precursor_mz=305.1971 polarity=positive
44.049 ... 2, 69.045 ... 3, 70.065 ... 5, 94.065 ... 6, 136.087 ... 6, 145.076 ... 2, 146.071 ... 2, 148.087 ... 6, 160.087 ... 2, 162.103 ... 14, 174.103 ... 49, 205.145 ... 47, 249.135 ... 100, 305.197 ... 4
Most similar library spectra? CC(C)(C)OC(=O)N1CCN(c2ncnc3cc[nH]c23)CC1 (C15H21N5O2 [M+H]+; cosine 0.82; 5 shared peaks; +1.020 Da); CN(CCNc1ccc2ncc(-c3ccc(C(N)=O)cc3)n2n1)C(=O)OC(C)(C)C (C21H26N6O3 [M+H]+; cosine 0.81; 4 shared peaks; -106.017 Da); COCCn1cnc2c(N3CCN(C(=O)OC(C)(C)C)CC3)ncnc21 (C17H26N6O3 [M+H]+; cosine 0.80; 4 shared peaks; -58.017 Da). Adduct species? [M+H]+. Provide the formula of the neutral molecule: C16H24N4O2. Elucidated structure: c12nnc(N3CC(N(C)C(=O)OC(C)(C)C)C3)cc1CCC2. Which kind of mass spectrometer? Orbitrap ID-X. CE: NCE 15/20/60 merged.
